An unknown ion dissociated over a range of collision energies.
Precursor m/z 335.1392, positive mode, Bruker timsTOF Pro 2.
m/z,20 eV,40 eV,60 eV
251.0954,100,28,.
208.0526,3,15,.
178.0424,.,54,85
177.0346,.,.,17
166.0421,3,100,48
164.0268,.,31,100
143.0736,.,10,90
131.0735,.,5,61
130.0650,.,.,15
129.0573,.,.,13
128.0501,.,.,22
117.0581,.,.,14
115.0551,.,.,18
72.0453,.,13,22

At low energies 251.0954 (C13H16ClN2O+) dominates the spectrum; 164.0268 (C9H7ClN+) does so at high energies.
Which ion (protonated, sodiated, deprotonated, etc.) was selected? [M+H]+
For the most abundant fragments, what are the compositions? 251.0954 C13H16ClN2O+; 208.0526 C11H11ClNO+; 178.0424 C10H9ClN+; 166.0421 C9H9ClN+; 164.0268 C9H7ClN+; 143.0736 C10H9N+; 131.0735 C9H9N+; 130.0650 C9H8N+
Identify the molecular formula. C15H19ClN6O
Putative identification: 2-{5-chloro-1-[(1-methyl-1H-1,2,3,4-tetrazol-5-yl)methyl]-2,3-dihydro-1H-indol-3-yl}-N,N-dimethylacetamide
Best-matching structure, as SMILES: CN(C)C(=O)CC1CN(Cc2nnnn2C)c2ccc(Cl)cc21
